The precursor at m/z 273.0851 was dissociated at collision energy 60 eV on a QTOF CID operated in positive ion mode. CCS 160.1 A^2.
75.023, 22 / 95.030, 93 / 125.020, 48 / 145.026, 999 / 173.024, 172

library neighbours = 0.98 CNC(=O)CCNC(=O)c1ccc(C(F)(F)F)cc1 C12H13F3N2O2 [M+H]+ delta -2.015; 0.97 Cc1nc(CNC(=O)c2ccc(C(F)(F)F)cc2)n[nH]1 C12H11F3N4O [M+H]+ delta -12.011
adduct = [M+H]+
formula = C12H11F3N2O2
precursor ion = C12H12F3N2O2+
smiles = O=C1CN(C(=O)c2cccc(C(F)(F)F)c2)CCN1
